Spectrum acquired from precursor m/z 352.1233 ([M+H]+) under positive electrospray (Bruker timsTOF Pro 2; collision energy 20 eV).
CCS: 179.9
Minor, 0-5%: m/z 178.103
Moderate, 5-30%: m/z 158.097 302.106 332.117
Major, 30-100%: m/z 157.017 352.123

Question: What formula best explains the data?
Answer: C17H19ClFN3O2
Question: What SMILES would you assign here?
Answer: Cc1c(Cl)c(C(=O)N2CC(c3ccccc3)C(F)(CO)C2)nn1C
